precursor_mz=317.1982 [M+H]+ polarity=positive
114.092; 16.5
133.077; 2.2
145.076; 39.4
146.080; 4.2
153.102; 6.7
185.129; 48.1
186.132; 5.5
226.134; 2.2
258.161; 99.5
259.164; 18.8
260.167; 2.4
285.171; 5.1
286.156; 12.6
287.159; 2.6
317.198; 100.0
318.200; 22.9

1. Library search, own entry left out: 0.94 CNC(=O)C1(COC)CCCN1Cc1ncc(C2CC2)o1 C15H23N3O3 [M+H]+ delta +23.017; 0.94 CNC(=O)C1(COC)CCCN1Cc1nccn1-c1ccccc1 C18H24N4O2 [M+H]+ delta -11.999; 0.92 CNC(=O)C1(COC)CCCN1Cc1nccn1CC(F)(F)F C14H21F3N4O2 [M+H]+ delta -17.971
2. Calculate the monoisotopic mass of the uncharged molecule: 316.1899
3. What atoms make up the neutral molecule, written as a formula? C17H24N4O2
4. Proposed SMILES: CNC(=O)C1(COC)CCCN1Cc1nc2ccccc2n1C
5. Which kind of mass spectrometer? Bruker timsTOF Pro 2
6. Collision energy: 20 eV
7. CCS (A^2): 175.1
